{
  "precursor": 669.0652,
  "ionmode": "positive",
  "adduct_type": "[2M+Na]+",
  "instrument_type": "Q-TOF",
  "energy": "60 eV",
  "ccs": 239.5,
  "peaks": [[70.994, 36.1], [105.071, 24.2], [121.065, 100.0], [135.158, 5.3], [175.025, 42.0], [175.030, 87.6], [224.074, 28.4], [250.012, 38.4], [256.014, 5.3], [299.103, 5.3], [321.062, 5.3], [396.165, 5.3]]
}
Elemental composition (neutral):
C15H14ClNO3S
Give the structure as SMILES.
c1(C(CC(=O)OC)NC(=O)c2sccc2Cl)ccccc1
